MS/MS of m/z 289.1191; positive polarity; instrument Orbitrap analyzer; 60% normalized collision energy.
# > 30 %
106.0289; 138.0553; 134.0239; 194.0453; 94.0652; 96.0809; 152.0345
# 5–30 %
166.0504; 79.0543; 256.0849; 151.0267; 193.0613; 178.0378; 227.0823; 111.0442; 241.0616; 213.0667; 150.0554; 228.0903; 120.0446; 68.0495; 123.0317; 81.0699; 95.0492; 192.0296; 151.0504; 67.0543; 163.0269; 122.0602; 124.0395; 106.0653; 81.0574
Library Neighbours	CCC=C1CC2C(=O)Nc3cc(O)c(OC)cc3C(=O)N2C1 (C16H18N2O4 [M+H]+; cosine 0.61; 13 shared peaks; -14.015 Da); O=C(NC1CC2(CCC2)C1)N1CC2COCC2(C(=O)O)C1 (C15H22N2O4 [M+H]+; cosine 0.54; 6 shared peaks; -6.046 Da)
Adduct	[M+H]+
Candidate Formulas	C8H16N8O2S (+0.5 ppm), C11H23F2O2PS (-2.2 ppm), C18H15F3 (-2.6 ppm), C15H16N2O4 (+2.8 ppm), C14H21ClO4 (-3.5 ppm); 18 CHNOPSFCl formulas within 5 ppm
Formula	C15H16N2O4
Np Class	Alkaloids; Anthranilic acid alkaloids
Smiles	CC=C1CC2C(=O)Nc3cc(O)c(OC)cc3C(=O)N2C1
Name	Oxotomaymycin
Reported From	Streptomyces achromogenes
